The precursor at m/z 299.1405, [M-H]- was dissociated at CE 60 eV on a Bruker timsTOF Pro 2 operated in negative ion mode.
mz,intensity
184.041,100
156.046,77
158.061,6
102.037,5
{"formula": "C17H20N2O3", "smiles": "OC1CC(CN(C)C(=O)Cc2cc3ccccc3[nH]c2=O)C1"}
